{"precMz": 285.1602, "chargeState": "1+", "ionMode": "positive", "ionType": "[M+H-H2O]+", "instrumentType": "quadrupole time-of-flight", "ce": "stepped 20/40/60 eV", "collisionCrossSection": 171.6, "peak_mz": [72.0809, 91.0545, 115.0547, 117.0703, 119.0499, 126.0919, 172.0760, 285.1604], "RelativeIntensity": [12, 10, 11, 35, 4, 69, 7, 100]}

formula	C17H22N2O3
fragments	172.0760 C11H10NO+; 126.0919 C7H12NO+; 91.0545 C7H7+; 72.0809 C4H10N+
rdbe	8
smiles	Cc1ccc(-c2cnc(CCC(=O)N(C)C(C)CO)o2)cc1
